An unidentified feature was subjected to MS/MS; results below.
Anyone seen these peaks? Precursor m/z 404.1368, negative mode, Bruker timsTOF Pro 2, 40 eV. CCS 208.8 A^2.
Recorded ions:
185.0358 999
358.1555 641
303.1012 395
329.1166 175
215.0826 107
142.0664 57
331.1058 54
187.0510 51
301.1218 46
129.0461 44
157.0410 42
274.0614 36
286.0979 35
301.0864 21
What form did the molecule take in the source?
[M-H]-
Computed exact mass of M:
405.1437
What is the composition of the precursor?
C21H18N5O4-
Write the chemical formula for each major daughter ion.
215.0826 C12H11N2O2-; 187.0510 C10H7N2O2-; 185.0358 C10H5N2O2-; 142.0664 C10H8N-; 129.0461 C8H5N2-
Peak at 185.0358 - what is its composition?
C10H5N2O2-
What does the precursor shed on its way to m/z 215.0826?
C9H7N3O2
State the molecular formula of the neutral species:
C21H19N5O4
rdbe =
15
Which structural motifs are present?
ester; amide; methoxy; benzene ring; pyridine
Report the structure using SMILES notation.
O(CC(=O)OC)c1ccc(NC(=O)c2ccc3c(c2)nnn3CC)c2cccnc12
